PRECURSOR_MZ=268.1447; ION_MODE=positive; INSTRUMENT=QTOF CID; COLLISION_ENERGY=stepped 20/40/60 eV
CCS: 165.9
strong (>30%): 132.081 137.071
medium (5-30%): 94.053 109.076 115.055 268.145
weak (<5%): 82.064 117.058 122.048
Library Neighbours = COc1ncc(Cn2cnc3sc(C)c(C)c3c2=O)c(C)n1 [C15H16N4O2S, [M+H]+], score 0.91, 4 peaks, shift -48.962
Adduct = [M+H-NH3]+
Formula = C16H20N4O
Precursor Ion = C16H18N3O+
Fragments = 137.071 C7H9N2O+, 132.081 C9H10N+, 115.055 C9H7+, 109.076 C6H9N2+, 94.053 C5H6N2+
Smiles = CC(C)c1nc(C(=O)NC2Cc3ccccc3C2N)c[nH]1
